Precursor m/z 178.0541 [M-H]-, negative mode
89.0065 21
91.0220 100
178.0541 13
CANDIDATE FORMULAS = C6H13NO3S (-1.3 ppm), C4H7F2N5O (-2.7 ppm), C7H6FN5 (+3.6 ppm)
FORMULA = C6H13NO3S
PRECURSOR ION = C6H12NO3S-
CLASS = Carboxylic acids and derivatives / Amino acids, peptides, and analogues
SMILES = NC(CSCCCO)C(=O)O
NAME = Fudosteine
INSTRUMENT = Orbitrap ID-X, MSn scans merged into one pseudo-MS2
COLLISION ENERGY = merged NCE 15/20/40/60
